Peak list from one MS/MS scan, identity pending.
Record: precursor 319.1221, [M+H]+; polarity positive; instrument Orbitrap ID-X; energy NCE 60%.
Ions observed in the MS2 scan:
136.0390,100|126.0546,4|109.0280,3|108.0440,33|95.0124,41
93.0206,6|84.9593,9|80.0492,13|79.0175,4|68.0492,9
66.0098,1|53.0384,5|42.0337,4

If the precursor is [M+H]+, then M = 319.1221 - 1.0073 = 318.1148 Da.
Elemental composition C15H18N4O2S (-0.7 ppm, RDBE 9), picked from 28 formulas within 5 ppm.
Main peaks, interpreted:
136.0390 C7H6NO2+, loss of C8H13N3S
108.0440 C6H6NO+, loss of C9H13N3OS
80.0492 C5H6N+, loss of C10H13N3O2S
79.0175 C5H3O+, loss of C10H16N4OS
68.0492 C4H6N+, loss of C11H13N3O2S
53.0384 C4H5+, loss of C11H14N4O2S
42.0337 C2H4N+, loss of C13H15N3O2S
Portions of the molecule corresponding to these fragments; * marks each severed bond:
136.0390 *C(=O)c1ccc(OC)nc1
108.0440 *c1ccc(OC)nc1
80.0492 *c1ccc(*)nc1
It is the C15H18N4O2S compound drawn as COc1ccc(C(=O)N2CCN(c3nc(C)cs3)CC2)cn1.
